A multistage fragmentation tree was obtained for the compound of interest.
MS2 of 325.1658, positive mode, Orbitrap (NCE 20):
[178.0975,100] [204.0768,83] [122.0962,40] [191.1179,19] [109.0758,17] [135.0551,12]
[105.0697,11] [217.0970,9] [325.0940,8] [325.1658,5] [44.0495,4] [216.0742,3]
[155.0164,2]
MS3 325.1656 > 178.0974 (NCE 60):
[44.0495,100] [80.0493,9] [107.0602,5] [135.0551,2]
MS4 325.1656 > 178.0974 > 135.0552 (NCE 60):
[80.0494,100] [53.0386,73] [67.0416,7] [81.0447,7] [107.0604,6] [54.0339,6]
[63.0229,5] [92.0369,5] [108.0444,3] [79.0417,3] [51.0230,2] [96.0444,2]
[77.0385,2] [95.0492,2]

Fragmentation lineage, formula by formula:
C18H21N4O2+ -(C9H9NO)-> C9H12N3O+ -(C2H5N)-> C7H7N2O+
1. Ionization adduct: [M+H]+
2. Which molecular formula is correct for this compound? C18H20N4O2
3. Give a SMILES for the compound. O=C(NCCc1ccccc1)NCCn1cc(-c2ccco2)cn1
